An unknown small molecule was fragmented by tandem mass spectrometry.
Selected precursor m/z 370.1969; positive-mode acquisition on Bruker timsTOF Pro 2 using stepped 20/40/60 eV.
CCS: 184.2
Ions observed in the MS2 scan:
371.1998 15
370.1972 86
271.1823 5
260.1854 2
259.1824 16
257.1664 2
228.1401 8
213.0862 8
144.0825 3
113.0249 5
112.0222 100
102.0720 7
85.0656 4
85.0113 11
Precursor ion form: [M+H]+. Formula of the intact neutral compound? C18H28FN3O2S. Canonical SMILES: Cc1ncsc1CN1CC(F)CC1CN(C)C(=O)CC1CCCCO1.
